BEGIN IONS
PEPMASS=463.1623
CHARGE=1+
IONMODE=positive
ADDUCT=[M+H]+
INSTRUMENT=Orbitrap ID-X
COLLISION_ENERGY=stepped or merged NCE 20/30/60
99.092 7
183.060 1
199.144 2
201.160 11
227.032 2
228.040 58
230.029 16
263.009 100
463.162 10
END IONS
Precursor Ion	C24H29ClFN2O2S+
Fragments	263.009 C14H9ClFS+, 230.029 C14H8ClF+, 228.040 C14H9FS+
Formula	C24H28ClFN2O2S
Groups	tertiary amine; benzene ring; piperazine; aryl fluoride; aryl chloride
Smiles	Fc1ccc2c(c1)Sc1ccc(Cl)cc1CC2N1CCN(CCC2OCCCO2)CC1
